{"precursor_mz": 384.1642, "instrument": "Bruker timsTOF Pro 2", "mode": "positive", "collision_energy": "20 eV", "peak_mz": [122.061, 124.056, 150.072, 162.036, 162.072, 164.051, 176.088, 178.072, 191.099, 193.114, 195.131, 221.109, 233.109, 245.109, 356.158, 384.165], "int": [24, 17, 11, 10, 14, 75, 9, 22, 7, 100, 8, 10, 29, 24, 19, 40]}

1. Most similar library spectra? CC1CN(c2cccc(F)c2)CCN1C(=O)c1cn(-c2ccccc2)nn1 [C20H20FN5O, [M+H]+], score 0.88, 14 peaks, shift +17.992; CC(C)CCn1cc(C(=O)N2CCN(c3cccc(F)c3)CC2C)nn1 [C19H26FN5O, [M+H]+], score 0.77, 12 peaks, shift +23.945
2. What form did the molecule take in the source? [M+H]+
3. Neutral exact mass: 383.1558
4. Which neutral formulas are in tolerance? C20H22FN5S (-2.8 ppm), C20H19F2N5O (+3.0 ppm), C15H30NO6PS (+9.9 ppm); 85 CHNOPSFCl formulas within 10 ppm
5. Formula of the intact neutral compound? C20H19F2N5O
6. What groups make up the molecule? amide, aniline nitrogen, benzene ring, piperazine, aryl fluoride
7. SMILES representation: CC1CN(c2ccccc2F)CCN1C(=O)c1cn(-c2ccc(F)cc2)nn1
